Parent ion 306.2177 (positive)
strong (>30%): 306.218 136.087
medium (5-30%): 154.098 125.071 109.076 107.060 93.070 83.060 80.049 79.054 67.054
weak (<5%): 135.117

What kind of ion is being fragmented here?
[M+H]+
Candidate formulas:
C17H27N3O2 (+0.3 ppm), C10H27N9S (-1.9 ppm), C12H28ClN7 (+3.1 ppm), C14H28FN3O3 (-3.4 ppm)
State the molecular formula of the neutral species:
C17H27N3O2
Q: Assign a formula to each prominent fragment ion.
136.087 C7H10N3+, 125.071 C6H9N2O+, 67.054 C5H7+
Candidate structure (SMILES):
c1cnn(C)c1C1(O)CN(C(=O)CCCC2CCCCC2)C1
MS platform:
Orbitrap ID-X, MSn scans merged into one pseudo-MS2
Which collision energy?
stepped or merged NCE 15/20/40/60
